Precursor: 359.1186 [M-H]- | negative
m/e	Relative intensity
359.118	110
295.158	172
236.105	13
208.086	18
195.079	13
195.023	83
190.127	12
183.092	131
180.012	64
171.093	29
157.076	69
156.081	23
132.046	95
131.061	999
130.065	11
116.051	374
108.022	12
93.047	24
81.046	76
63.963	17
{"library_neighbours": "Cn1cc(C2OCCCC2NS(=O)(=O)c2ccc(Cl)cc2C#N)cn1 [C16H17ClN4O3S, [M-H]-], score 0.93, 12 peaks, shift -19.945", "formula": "C17H20N4O3S", "smiles": "Cc1cccc(S(=O)(=O)NC2CCCOC2c2cnn(C)c2)c1C#N", "name": "2-cyano-3-methyl-N-[(2R,3S)-2-(1-methyl-1H-pyrazol-4-yl)oxan-3-yl]benzene-1-sulfonamide", "instrument": "Bruker timsTOF Pro 2", "collision_energy": "40 eV", "ccs": "180.8"}
